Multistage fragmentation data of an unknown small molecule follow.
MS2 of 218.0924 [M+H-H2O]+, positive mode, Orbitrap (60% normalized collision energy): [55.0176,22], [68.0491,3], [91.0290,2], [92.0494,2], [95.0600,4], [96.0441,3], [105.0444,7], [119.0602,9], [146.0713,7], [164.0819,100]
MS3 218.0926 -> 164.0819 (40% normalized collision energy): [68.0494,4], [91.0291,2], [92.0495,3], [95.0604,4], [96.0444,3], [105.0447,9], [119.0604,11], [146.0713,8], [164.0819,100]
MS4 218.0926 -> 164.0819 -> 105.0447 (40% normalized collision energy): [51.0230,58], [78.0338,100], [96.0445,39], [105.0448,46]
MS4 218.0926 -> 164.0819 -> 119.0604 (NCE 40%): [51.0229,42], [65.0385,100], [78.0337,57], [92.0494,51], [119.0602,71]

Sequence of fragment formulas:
C11H12N3O2+ -(C3H2O)-> C8H10N3O+ -(C2H5NO)-> C6H5N2+
C11H12N3O2+ -(C3H2O)-> C8H10N3O+ -(CH3NO)-> C7H7N2+
1. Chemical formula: C11H13N3O3
2. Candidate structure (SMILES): Cc1cc(=O)n(CCC(=O)O)c2nn(C)cc12
